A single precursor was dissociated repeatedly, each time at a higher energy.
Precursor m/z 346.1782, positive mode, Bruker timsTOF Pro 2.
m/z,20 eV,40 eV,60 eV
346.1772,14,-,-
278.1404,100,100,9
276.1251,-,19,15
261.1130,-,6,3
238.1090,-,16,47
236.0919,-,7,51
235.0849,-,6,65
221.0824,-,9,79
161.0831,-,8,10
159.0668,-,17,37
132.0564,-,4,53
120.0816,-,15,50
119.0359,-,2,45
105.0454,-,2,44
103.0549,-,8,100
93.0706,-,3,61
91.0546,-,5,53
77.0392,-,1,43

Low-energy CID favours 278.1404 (C16H16N5+), whereas high-energy CID favours 103.0549 (C8H7+).
adduct	[M+H]+
formula	C19H19N7
smiles	c1ccc(Cn2ccnc2)c(CNc2ncnc3c2ncn3C2CC2)c1
